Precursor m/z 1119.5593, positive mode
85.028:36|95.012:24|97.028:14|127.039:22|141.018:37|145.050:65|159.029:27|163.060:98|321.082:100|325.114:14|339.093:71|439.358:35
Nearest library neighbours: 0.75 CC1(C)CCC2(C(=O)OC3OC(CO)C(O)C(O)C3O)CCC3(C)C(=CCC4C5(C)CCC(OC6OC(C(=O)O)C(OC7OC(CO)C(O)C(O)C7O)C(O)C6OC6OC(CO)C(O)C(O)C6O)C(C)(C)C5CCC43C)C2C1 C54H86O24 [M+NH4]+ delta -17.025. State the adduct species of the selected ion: [M+H]+. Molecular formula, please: C54H86O24. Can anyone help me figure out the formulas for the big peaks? 163.060 C6H11O5+, 145.050 C6H9O4+, 141.018 C6H5O4+. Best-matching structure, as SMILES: CC1(C)CCC2(C(=O)OC3OC(CO)C(O)C(O)C3O)CCC3(C)C(=CCC4C5(C)CCC(OC6OC(C(=O)O)C(OC7OC(CO)C(O)C(O)C7O)C(OC7OC(CO)C(O)C(O)C7O)C6O)C(C)(C)C5CCC43C)C2C1. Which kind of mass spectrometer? Orbitrap ID-X. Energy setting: stepped or merged NCE 15/20/60.
